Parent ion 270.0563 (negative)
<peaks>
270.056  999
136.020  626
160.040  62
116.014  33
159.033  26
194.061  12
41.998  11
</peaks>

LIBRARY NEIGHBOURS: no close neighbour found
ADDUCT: [M-H]-
CANDIDATE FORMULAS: C11H9N7S (-1.6 ppm), C15H10FNO3 (-3.3 ppm), C6H12F2N5O3P (-3.7 ppm); 19 CHNOPSFCl formulas within 5 ppm
FORMULA: C15H10FNO3
SMILES: c1c(O)cc2nc(-c3ccc(O)c(F)c3)oc2c1C=C
NAME: Prinaberel
INSTRUMENT: Orbitrap ID-X
COLLISION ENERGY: NCE 20/60 merged
